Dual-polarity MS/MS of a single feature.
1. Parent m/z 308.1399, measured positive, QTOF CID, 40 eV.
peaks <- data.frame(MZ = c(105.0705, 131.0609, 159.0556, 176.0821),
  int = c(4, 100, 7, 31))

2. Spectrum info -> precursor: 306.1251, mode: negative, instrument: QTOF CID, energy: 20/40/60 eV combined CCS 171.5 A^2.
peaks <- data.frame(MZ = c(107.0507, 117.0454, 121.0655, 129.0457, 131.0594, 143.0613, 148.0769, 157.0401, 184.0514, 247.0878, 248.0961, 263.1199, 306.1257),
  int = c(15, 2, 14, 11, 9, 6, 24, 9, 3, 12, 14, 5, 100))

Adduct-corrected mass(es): 307.1326 from 308.1399 as [M+H]+; 307.1324 from 306.1251 as [M-H]-.
FORMULA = C18H17N3O2
FRAGMENTS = from the [M+H]+ precursor, 176.0821 C9H10N3O+, 159.0556 C9H7N2O+, 131.0609 C8H7N2+, 105.0705 C8H9+
SMILES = Cc1ccc2c(c1)C(NC(=O)Cc1c[nH]c3ncccc13)CO2
